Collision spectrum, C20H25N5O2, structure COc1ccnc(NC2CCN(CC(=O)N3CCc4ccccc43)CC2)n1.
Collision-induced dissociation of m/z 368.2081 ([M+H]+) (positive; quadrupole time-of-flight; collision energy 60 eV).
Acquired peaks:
DOMINANT (above 30% of base peak): 109.041 [C5H5N2O+], 132.082 [C9H10N+], 178.098 [C9H12N3O+]
INTERMEDIATE (5-30%): 96.082 [C6H10N+], 109.077 [C6H9N2+], 117.058 [C8H7N+], 126.067 [C5H8N3O+], 138.067 [C6H8N3O+], 162.067 [C8H8N3O+], 163.075
MINOR (below 5%): 122.061 [C7H8NO+], 130.065 [C9H8N+]
